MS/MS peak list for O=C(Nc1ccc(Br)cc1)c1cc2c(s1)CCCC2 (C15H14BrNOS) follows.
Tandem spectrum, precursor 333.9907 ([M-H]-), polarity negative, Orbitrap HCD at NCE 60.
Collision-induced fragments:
{"MZ": [78.919,82.996,109.012,111.027,133.012,135.028,137.043], "rel_int": [0.205,0.026,0.059,0.021,0.059,0.027,1.000]}
